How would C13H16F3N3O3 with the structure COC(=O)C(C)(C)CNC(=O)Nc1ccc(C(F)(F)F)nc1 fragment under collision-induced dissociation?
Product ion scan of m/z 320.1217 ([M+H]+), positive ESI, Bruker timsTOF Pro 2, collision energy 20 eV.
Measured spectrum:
x: [72.0812,100.0762,130.0866,132.1024,143.0419,163.0485,169.0216,189.0276,260.1012,288.0962,320.1223]
intensity: [4,7,2,20,3,24,3,91,51,68,100]
annotation: ["C4H10N+","C5H10NO+","C6H12NO2+","C6H14NO2+","C6H5F2N2+","C6H6F3N2+",null,"C7H4F3N2O+","C11H13F3N3O+","C12H13F3N3O2+","C13H17F3N3O3+"]
Collision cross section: 172.2
